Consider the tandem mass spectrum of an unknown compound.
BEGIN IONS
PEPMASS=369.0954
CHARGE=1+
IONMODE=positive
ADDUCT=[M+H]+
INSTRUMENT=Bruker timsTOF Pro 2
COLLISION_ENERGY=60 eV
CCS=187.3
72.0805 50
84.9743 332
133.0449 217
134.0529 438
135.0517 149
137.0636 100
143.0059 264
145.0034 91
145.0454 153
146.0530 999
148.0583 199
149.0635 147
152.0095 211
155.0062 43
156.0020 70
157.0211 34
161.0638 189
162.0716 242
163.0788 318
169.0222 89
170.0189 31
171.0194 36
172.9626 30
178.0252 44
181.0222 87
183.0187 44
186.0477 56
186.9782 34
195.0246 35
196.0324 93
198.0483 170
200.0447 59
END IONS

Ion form [M+H]+; neutral M computed as 369.0954 - 1.0073 = 368.0881.
10 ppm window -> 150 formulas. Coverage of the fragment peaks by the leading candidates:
C12H19F2N4O3PS -0.6 ppm, 97%
C11H15F3N6O3S +0.8 ppm, 97%
C16H18ClFN4OS +2.0 ppm, 99%
C14H17FN6OS2 -2.2 ppm, 99%
C15H18FN4O2PS +2.5 ppm, 100%
Fragment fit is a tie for C16H18ClFN4OS and C15H18FN4O2PS. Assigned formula C16H18ClFN4OS (+2.0 ppm, RDBE 9).
What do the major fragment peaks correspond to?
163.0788 C10H10FN+, loss of C6H9ClN3OS
162.0716 C10H9FN+, loss of C6H10ClN3OS
146.0530 C10H7F+, loss of C6H12ClN4OS
143.0059 C7H5ClF+, loss of C9H14N4OS
134.0529 C9H7F+, loss of C7H12ClN4OS
Observed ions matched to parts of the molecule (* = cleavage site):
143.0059 *C(*)c1ccc(Cl)c(F)c1
Name: N-[2-(4-chloro-3-fluorophenyl)-1-(propan-2-yl)pyrrolidin-3-yl]-1,2,3-thiadiazole-4-carboxamide; Formula: C16H18ClFN4OS; SMILES: CC(C)N1CCC(NC(=O)c2csnn2)C1c1ccc(Cl)c(F)c1
